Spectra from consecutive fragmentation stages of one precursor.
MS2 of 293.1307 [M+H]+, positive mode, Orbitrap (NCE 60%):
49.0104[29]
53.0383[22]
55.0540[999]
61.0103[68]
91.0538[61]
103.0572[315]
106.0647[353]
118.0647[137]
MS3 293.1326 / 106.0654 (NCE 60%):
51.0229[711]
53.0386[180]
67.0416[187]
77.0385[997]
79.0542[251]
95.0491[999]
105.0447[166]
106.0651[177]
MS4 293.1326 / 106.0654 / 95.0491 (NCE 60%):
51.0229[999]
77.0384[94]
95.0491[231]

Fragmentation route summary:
C15H21N2O2S+, minus C8H13NO2S gives C7H8N+
Suggest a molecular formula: C15H20N2O2S. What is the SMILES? CSCC(C)(C)C(=O)N1CC(=O)Nc2ccccc2C1.
